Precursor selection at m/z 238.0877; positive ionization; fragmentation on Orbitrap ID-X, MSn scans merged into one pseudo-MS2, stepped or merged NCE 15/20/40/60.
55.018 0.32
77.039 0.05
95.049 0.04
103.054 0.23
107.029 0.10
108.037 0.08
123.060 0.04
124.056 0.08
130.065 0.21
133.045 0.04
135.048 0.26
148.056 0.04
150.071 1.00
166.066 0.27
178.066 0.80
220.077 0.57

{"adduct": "[M+H]+", "formula": "C12H12FNO3", "fragments": "220.077 C12H11FNO2+, 178.066 C10H9FNO+, 150.071 C9H9FN+", "neutral_losses": "H2O (water) to 220.077, C2H4O2 (acetic acid) to 178.066", "diagnostic_ions": "77.039 = phenyl", "smiles": "O=C(O)CCN1C(=O)CCc2cc(F)ccc21", "name": "3-(6-fluoro-2-oxo-1,2,3,4-tetrahydroquinolin-1-yl)propanoic acid"}
